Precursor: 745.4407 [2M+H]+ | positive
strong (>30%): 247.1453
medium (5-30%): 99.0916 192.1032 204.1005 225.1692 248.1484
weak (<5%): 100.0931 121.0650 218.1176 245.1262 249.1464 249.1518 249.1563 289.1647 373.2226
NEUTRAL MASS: 372.2161
FORMULA: C20H28N4O3
GROUPS: amide; methoxy; tertiary amine; benzene ring; piperazine
SMILES: COc1cccc(CC(=O)N2CCN(Cc3noc(CC(C)C)n3)CC2)c1
INSTRUMENT: Bruker timsTOF Pro 2
COLLISION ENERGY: 60 eV
CCS: 277.7
